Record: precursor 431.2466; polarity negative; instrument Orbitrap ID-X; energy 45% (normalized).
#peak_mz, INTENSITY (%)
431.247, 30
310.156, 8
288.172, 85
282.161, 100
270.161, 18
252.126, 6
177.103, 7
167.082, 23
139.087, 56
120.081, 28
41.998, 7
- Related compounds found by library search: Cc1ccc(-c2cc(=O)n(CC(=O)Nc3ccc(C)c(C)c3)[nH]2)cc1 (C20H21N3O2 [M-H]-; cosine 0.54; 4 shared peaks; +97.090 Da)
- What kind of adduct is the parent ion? [M-H]-
- Mass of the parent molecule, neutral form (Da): 432.2525
- Formula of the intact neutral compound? C26H32N4O2
- Fragment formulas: 310.156 C18H20N3O2-, 288.172 C16H22N3O2-, 282.161 C17H20N3O-, 270.161 C16H20N3O-, 167.082 C8H11N2O2-, 139.087 C7H11N2O-, 120.081 C8H10N-, 41.998 CNO-
- The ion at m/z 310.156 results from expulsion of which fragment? C8H11N
- Identify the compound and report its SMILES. Cc1cc(C)cc(NC(=O)CN2CCC(C(=O)NCCc3c[nH]c4ccccc34)CC2)c1
